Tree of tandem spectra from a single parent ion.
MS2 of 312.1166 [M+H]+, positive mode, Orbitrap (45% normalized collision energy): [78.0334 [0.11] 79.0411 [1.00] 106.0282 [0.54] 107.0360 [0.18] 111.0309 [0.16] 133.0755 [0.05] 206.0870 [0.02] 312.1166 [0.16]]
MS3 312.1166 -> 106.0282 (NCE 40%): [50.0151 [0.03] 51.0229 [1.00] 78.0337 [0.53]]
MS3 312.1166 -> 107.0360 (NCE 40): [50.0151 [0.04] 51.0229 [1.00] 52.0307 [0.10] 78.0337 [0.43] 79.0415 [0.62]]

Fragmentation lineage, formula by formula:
C17H18N3OS+ -(C11H14N2S)-> C6H4NO+
C17H18N3OS+ -(C11H13N2S)-> C6H5NO+
Which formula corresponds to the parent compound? C17H17N3OS
Compound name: N-(3-cyano-6-ethyl-4,5,6,7-tetrahydro-1-benzothiophen-2-yl)pyridine-4-carboxamide
2D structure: n1ccc(C(=O)Nc2sc3c(c2C#N)CCC(CC)C3)cc1
